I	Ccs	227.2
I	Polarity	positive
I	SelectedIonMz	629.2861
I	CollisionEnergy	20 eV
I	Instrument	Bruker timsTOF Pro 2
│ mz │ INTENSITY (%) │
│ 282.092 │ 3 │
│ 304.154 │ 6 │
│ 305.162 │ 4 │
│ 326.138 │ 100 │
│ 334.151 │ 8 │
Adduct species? [2M+Na]+
Determine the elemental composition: C17H21NO4
